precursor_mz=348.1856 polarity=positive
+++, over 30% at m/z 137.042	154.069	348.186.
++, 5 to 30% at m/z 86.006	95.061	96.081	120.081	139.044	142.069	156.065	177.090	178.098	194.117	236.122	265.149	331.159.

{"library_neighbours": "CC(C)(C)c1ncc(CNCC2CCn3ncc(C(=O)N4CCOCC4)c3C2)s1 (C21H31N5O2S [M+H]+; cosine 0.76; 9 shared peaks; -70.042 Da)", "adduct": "[M+H]+", "formula": "C17H25N5OS", "groups": "lactam, secondary amine, pyrazole, thiazole", "smiles": "Cn1cc(C2NC(=O)CCC2NCc2cnc(C(C)(C)C)s2)cn1", "instrument": "Bruker timsTOF Pro 2", "collision_energy": "20/40/60 eV combined", "ccs": "185.3"}
